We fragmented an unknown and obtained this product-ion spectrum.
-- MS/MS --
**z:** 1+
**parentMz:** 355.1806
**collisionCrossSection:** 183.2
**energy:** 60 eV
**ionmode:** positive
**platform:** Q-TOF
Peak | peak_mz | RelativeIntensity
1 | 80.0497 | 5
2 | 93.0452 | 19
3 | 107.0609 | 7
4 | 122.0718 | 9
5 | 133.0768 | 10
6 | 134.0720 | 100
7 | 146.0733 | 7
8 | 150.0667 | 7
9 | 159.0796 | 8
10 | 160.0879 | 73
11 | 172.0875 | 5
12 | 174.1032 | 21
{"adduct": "[M+H]+", "formula": "C16H26N4O3S", "smiles": "COC1CC(CNS(=O)(=O)CC2CCC2)N(c2cc(C)ncn2)C1", "name": "1-cyclobutyl-N-{[(2S,4S)-4-methoxy-1-(6-methylpyrimidin-4-yl)pyrrolidin-2-yl]methyl}methanesulfonamide"}
